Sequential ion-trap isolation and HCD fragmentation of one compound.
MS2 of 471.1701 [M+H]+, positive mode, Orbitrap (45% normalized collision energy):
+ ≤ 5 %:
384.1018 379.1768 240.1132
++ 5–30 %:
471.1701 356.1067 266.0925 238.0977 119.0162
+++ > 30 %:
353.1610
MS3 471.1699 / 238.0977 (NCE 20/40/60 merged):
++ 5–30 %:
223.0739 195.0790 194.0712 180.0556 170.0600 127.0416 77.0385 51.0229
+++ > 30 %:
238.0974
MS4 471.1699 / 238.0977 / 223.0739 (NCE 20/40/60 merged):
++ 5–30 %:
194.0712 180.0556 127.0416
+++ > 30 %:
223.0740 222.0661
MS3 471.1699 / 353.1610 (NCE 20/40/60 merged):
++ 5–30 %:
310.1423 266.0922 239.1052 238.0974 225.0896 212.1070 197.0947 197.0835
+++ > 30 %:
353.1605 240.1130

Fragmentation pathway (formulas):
C23H27N4O5S+, minus C9H15NO4S gives C14H12N3O+, minus CH3 gives C13H9N3O+
C23H27N4O5S+, minus C4H6O2S gives C19H21N4O3+
Which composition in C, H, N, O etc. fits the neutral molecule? C23H26N4O5S. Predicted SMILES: COc1ccc(-c2cc(C(=O)N3CCOCC3)c3c(C)nn(C4CCS(=O)(=O)C4)c3n2)cc1.
